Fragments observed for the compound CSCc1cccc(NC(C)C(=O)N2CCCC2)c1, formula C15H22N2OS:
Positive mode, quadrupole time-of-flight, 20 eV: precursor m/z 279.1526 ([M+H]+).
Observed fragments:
above 30% of base peak | 180.085 [C10H14NS+]
5-30% | 279.153 [C15H23N2OS+],134.097 [C9H12N+],133.089 [C9H11N+]
below 5% | 231.150 [C14H19N2O+],72.081 [C4H10N+]
